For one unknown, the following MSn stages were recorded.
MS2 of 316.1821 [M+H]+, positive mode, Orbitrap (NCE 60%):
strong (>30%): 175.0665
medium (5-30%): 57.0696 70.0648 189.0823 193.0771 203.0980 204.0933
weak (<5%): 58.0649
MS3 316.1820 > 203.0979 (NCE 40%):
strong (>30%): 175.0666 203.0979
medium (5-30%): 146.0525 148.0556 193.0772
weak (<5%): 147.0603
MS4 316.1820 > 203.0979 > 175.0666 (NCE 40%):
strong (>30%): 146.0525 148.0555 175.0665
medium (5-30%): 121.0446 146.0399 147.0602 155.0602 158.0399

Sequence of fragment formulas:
C18H23FN3O+ -(C6H11NO)-> C12H12FN2+ -(C2H4)-> C10H8FN2+
1. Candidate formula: C18H22FN3O
2. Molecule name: 1-[2-(4-FLUOROPHENYL)-4H,5H,6H,7H,8H-PYRAZOLO[1,5-A][1,4]DIAZEPIN-5-YL]PENTAN-1-ONE
3. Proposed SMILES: CCCCC(=O)N1CCCn2nc(-c3ccc(F)cc3)cc2C1
